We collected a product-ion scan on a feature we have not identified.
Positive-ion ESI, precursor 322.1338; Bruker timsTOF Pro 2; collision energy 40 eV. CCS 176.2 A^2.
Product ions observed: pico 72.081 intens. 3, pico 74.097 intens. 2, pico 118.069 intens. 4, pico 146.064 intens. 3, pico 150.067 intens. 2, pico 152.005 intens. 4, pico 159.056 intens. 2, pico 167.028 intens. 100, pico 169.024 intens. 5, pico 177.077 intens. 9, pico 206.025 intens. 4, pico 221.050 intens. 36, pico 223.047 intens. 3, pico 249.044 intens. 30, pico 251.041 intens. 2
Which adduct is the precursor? [M+H]+
Neutral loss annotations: C4H11N (diethylamine) to 249.044
Based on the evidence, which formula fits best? C14H19N5O2S
Q: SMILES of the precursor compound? CCN(CC)C(=O)CSc1nncn1-c1ccc(OC)nc1
